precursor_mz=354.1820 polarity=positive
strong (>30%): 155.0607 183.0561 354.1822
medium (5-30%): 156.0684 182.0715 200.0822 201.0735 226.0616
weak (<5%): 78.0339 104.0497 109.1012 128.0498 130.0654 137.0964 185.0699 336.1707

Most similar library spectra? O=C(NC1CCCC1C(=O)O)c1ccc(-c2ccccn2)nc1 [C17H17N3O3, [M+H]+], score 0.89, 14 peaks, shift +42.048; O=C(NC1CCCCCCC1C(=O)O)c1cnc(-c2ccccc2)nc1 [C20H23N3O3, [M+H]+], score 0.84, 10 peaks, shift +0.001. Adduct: [M+H]+. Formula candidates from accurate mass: C20H23N3O3 (+2.2 ppm), C12H24F5N3O3 (+2.7 ppm), C18H25F2N3S (+2.8 ppm), C16H29ClFNO4 (-6.2 ppm), C18H22F3N3O (+9.1 ppm); 46 CHNOPSFCl formulas within 10 ppm. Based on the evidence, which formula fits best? C20H23N3O3. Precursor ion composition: C20H24N3O3+. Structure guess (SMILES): C1CCCC(C(=O)O)C(NC(=O)c2ccc(-c3ccccn3)nc2)CC1. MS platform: Bruker timsTOF Pro 2. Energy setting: stepped 20/40/60 eV. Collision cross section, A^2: 192.4.
